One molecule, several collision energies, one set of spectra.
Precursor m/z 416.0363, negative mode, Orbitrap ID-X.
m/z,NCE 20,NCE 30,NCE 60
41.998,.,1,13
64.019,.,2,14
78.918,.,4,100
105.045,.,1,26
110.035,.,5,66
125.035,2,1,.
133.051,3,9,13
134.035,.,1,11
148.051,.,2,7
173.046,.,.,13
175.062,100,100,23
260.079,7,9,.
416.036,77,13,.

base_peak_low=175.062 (C8H7N4O-); base_peak_high=78.918 (Br-)
How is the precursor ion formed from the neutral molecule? [M-H]-. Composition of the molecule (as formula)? C17H16BrN5O3. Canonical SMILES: c1c(Br)cccc1C(O)CNC(=O)c1cnn(-c2ccc(=O)[nH]n2)c1C.
